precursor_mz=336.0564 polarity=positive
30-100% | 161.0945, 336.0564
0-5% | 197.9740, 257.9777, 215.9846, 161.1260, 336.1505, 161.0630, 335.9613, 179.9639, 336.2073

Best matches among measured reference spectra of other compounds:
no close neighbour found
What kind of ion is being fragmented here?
[M+H]+
Which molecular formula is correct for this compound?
C15H14ClN3O2S
Candidate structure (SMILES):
Cc1cc2nc(NS(=O)(=O)c3ccc(Cl)cc3)[nH]c2cc1C
Instrument:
Orbitrap ID-X
Which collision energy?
NCE 20%
